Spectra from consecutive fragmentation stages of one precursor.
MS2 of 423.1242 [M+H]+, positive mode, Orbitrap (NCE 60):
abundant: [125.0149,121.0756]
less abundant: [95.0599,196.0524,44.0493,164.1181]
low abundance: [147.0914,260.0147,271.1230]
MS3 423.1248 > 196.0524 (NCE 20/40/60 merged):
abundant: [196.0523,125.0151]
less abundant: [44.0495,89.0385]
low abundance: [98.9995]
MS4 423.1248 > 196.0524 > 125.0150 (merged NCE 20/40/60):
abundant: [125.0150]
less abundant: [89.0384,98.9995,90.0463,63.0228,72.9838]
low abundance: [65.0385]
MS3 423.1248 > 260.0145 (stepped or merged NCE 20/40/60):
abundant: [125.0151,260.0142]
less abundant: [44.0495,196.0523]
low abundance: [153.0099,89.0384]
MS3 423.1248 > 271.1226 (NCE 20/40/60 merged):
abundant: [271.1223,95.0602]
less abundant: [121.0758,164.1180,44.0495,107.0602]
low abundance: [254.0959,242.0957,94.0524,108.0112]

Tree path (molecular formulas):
C19H24ClN4O3S+ -(C9H13N3O2S)-> C10H11ClNO+ -(C3H5NO)-> C7H6Cl+
C19H24ClN4O3S+ -(C9H13N3)-> C10H11ClNO3S+
C19H24ClN4O3S+ -(C8H5ClO)-> C11H19N4O2S+
{"formula": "C19H23ClN4O3S", "smiles": "O=C(Cc1ccccc1Cl)NCCS(=O)(=O)N1CCN(c2ccccn2)CC1"}
